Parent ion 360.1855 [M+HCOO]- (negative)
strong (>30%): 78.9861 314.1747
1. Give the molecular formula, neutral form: C16H29NO3S
2. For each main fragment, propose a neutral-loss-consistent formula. 78.9861 CH3O2S-
3. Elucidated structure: C1(NC(=O)CCC2CCCCC2)CCCC(S(C)(=O)=O)C1
4. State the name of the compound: 3-cyclohexyl-N-(3-methanesulfonylcyclohexyl)propanamide
5. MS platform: Bruker timsTOF Pro 2
6. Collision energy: 40 eV
7. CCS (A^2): 187.6
